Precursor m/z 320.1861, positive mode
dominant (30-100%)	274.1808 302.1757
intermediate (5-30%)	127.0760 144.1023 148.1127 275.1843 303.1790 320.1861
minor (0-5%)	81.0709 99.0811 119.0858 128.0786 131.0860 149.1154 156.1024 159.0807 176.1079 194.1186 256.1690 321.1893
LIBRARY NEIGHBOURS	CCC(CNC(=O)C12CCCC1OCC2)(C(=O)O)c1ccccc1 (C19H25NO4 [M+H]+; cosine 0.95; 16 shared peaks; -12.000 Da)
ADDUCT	[M+H]+
NEUTRAL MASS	319.1784
FORMULA	C18H25NO4
NEUTRAL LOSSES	H2O (water) to 302.1757; CH2O2 (formic acid (or H2O + CO)) to 274.1808
GROUPS	carboxylic acid, amide, benzene ring
NAME	2-{[(2-methyloxan-4-yl)formamido]methyl}-2-phenylbutanoic acid
SMILES	CCC(CNC(=O)C1CCOC(C)C1)(C(=O)O)c1ccccc1
INSTRUMENT	Bruker timsTOF Pro 2
COLLISION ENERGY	20 eV
CCS	172.4
